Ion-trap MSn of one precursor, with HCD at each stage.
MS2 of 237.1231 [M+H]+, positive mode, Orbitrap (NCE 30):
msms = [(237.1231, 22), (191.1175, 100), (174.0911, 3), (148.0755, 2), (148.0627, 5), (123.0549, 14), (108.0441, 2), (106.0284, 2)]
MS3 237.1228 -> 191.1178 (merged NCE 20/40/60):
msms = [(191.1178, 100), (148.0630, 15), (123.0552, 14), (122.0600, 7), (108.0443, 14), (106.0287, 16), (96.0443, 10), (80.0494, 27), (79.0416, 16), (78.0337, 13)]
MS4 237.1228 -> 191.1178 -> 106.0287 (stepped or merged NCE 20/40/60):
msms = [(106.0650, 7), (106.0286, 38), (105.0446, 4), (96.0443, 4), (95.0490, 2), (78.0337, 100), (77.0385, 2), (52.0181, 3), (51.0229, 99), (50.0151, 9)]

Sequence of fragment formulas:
C12H17N2O3+ -(CH2O2)-> C11H15N2O+ -(C5H11N)-> C6H4NO+
FORMULA	C12H16N2O3
SMILES	CC(C)C(C)(NC(=O)c1cccnc1)C(=O)O
